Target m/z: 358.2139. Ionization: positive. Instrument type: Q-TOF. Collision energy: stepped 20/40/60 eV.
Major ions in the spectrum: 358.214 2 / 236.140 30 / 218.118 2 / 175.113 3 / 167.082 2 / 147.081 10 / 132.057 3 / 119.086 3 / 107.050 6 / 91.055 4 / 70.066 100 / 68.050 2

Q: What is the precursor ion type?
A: [M+H]+
Q: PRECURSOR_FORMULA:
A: C20H28N3O3+
Q: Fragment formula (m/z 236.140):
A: C12H18N3O2+
Q: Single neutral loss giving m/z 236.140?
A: C8H10O
Q: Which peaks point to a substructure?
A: 91.055 = benzyl/tropylium; 70.066 = pyrrolinium (proline/pyrrolidine immonium)
Q: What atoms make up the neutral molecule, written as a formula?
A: C20H27N3O3
Q: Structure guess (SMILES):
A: c1cc(OCC)ccc1C1CCCN1C(=O)NCc1cc(C(C)C)no1
